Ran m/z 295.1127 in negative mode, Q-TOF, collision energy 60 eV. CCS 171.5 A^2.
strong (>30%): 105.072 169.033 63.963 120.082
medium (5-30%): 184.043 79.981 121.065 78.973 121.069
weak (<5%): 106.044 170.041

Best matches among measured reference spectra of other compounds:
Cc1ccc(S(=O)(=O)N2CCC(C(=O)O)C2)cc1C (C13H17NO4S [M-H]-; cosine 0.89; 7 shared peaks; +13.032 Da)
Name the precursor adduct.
[M-H]-
Calculate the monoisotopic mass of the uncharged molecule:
296.1195
Assigned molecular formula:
C14H20N2O3S
Detected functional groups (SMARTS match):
amide; sulfonamide; benzene ring
In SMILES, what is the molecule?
CCc1ccc(S(=O)(=O)NC2CCCC2C(N)=O)cc1
